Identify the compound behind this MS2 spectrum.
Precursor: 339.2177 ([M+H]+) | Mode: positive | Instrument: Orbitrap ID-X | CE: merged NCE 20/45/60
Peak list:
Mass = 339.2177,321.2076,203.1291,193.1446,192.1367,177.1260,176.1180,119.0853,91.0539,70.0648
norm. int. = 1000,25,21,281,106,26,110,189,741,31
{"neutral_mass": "338.2107", "precursor_ion": "C20H27N4O+", "diagnostic_ions": "91.0539 = benzyl/tropylium, 70.0648 = pyrrolinium (proline/pyrrolidine immonium)", "formula": "C20H26N4O", "smiles": "CCC(C(=O)NCc1cc(C)nc(N2CCCC2)n1)c1ccccc1"}
